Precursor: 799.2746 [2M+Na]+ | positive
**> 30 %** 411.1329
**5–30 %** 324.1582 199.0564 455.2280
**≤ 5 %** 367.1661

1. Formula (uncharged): C23H20N2O4
2. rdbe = 15
3. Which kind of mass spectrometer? Bruker timsTOF Pro 2
4. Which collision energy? 60 eV
5. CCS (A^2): 276.8
